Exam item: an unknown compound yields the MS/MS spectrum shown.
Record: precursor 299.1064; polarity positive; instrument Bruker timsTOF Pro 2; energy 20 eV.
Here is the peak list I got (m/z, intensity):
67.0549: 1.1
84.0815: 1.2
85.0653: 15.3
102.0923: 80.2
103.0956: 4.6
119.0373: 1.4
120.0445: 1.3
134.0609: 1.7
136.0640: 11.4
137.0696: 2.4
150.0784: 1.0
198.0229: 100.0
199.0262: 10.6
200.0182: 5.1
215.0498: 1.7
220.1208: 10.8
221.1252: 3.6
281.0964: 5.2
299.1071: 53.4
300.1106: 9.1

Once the [M+H]+ adduct is accounted for, M = 299.1064 - 1.0073 = 298.0991 Da.
Of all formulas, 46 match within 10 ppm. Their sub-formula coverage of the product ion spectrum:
C11H12F2N6O2 +0.5 ppm, 84%
C12H16FN4O2P -1.2 ppm, 87%
C13H18N2O4S +1.3 ppm, 89%
C8H19ClN6O2S +4.2 ppm, 85%
C13H18N2O4S is favoured by the fragmentation data (+1.3 ppm; RDBE 6).
Proposed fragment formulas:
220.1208 C12H16N2O2+, loss of CH3O2S
198.0229 C8H8NO3S+, loss of C5H11NO
136.0640 C7H8N2O+, loss of C6H11O3S
102.0923 C5H12NO+, loss of C8H7NO3S
85.0653 C5H9O+, loss of C8H10N2O3S
Likely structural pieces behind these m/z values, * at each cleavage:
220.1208 *Nc1ccccc1C(=O)NCC1CCCO1
198.0229 *C(=O)c1ccccc1NS(C)(=O)=O
136.0640 *NC(=O)c1ccccc1N*
102.0923 *NCC1CCCO1
Solution: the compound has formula C13H18N2O4S and SMILES C1COC(CNC(=O)c2ccccc2NS(C)(=O)=O)C1.
